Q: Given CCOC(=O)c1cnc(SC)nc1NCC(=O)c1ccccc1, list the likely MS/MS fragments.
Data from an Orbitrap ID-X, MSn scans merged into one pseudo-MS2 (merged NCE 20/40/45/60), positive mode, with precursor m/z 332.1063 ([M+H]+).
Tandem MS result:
51.023 14
68.013 10
74.006 11
91.054 37 C7H7+
105.033 22 C7H5O+
168.023 35 C6H6N3OS+
200.040 19
227.051 11
242.075 41 C13H12N3S+
286.065 11 C14H12N3O2S+
304.075 19 C14H14N3O3S+
332.106 100 C16H18N3O3S+
